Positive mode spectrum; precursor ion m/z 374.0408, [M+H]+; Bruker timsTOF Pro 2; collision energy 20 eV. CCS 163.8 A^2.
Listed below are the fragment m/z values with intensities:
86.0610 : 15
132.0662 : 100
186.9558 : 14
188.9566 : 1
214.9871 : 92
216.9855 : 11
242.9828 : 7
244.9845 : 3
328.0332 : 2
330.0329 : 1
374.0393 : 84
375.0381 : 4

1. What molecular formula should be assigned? C15H17BrFNO4
2. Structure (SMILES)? CC(Cc1ccc(F)c(Br)c1)C(=O)N1CCOC(C(=O)O)C1
